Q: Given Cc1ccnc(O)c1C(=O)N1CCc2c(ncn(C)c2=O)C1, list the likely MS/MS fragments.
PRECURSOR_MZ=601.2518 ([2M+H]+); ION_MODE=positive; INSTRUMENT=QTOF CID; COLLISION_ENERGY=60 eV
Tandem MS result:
over 30% | 136.0398 [C7H6NO2+]
5 to 30% | 97.0881, 108.0415, 110.0617 [C6H8NO+], 110.0969, 162.1205, 166.0965 [C8H12N3O+], 197.1295
